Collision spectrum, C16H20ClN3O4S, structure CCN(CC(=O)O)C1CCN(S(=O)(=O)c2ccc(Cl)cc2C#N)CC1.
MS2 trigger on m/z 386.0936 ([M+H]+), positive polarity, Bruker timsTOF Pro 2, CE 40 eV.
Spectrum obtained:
#m/z	Relative
199.958	100
283.031	57
228.984	48
216.984	24
151.990	21
83.074	15
164.002	14
255.000	14
135.996	10
82.066	9
217.968	6
104.071	4
201.973	3
167.074	3
183.962	3
154.007	2
191.037	2
CCS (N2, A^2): 187.9
